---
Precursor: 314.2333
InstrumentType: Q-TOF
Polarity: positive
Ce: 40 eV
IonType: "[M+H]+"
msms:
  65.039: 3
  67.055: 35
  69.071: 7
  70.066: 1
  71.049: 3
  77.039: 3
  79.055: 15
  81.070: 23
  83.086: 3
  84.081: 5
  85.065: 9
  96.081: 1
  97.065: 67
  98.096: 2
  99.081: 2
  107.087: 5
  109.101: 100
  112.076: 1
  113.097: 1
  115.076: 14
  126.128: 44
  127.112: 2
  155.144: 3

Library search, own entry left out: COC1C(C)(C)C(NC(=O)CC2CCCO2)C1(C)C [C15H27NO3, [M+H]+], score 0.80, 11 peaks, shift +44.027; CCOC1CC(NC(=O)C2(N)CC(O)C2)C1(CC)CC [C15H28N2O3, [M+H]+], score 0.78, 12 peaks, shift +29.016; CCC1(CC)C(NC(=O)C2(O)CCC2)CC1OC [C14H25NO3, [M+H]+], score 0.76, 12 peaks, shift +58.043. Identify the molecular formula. C17H31NO4. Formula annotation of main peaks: 126.128 C8H16N+; 115.076 C6H11O2+; 109.101 C8H13+; 97.065 C6H9O+; 85.065 C5H9O+; 81.070 C6H9+; 79.055 C6H7+; 67.055 C5H7+. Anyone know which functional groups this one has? amide; alcohol. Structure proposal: CCOC1CC(NC(=O)C2(CO)CCOCC2)C1(CC)CC.
